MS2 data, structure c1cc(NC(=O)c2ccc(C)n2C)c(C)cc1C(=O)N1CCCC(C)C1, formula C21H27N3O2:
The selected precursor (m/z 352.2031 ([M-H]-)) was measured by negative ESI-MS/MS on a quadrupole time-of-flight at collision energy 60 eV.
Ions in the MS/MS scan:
{"mass_to_charge": [94.0659,104.0493,116.0479,131.0374,141.0470,229.1355,231.1507,246.1175,256.1246,257.1297,318.1629,319.1739,322.1531], "int": [38,7,4,100,6,5,37,6,12,71,60,12,5], "ion": ["C6H8N-","C7H6N-","","C8H5NO-","C9H5N2-","C14H17N2O-","C14H19N2O-","","","C15H17N2O2-","C20H20N3O-","",""]}
